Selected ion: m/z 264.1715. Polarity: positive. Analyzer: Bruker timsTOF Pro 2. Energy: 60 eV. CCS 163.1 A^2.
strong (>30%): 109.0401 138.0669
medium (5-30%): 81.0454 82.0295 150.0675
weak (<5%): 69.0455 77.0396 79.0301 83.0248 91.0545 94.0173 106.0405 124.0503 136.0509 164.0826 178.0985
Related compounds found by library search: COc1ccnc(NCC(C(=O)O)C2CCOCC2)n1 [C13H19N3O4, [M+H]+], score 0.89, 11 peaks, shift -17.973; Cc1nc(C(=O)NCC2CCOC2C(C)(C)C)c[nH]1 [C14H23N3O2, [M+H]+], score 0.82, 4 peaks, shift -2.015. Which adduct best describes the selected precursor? [M+H]+. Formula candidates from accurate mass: C14H21N3O2 (+3.2 ppm), C13H26ClNO2 (-3.7 ppm), C11H25N3O2S (-9.6 ppm); 8 CHNOPSFCl formulas within 10 ppm. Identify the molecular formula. C14H21N3O2. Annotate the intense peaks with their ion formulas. 150.0675 C7H8N3O+, 138.0669 C6H8N3O+, 109.0401 C5H5N2O+, 81.0454 C4H5N2+, 69.0455 C3H5N2+. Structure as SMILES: COc1ccnc(N2CCC(C3CCOCC3)C2)n1.
